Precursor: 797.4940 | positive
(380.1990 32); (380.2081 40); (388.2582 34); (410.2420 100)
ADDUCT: [2M+Na]+
FORMULA: C22H33N3O3
INSTRUMENT: Bruker timsTOF Pro 2
COLLISION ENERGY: 20/40/60 eV combined
CCS: 273.6
